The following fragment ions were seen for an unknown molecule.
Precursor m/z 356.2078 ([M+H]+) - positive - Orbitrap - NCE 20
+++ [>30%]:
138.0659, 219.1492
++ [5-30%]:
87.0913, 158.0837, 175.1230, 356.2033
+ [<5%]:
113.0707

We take [M+H]+, so the intact neutral weighs 356.2078 - 1.0073 = 355.2005 Da.
16 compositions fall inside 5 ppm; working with C19H25N5O2 (-0.8 ppm; RDBE 10).
The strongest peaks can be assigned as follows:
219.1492 C13H19N2O+, loss of C6H7N3O
175.1230 C11H15N2+, loss of C8H11N3O2
158.0837 C10H10N2+, loss of C9H16N3O2
138.0659 C6H8N3O+, loss of C13H18N2O
87.0913 C4H11N2+, loss of C15H15N3O2
Structure: Cc1ccc(CC(=O)N2CCN(C(=O)Nc3cc(C)nn3C)CC2)cc1 (C19H25N5O2).
